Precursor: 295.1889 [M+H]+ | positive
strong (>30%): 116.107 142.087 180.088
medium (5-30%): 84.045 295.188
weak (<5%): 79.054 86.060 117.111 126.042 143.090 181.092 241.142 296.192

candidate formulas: C12H27ClN4O2 (-2.1 ppm), C13H22N6O2 (+4.1 ppm), C17H26O4 (-5.1 ppm), C13H30N2OS2 (+5.7 ppm), C8H20F2N10 (-8.2 ppm); 16 CHNOPSFCl formulas within 10 ppm
formula: C13H22N6O2
precursor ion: C13H23N6O2+
fragments: 180.088 C7H10N5O+, 142.087 C7H12NO2+, 116.107 C6H14NO+, 86.060 C4H8NO+, 84.045 C4H6NO+
smiles: CC1COCCCN1C(=O)NCc1nnnn1CC1CC1
instrument: Bruker timsTOF Pro 2
collision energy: 20 eV
ccs: 170.9
